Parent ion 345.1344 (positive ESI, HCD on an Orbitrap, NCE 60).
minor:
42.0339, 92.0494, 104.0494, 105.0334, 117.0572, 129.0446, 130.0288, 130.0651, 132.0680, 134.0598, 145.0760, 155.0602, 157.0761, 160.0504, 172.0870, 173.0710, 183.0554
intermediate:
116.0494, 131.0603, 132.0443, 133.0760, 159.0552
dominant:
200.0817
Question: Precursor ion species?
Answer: [M+H]+
Question: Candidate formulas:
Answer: C20H16N4O2 (-0.6 ppm), C9H18F6N4O3 (-3.4 ppm), C16H25Cl2F3 (-4.1 ppm); 38 CHNOPSFCl formulas within 5 ppm
Question: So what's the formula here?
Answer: C20H16N4O2
Question: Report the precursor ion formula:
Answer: C20H17N4O2+
Question: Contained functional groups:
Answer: amide, benzene ring, pyrazole
Question: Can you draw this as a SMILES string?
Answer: c1(-c2ccccc2)cc(C(=O)Nc2cc(C)nn2-c2ccccc2)no1
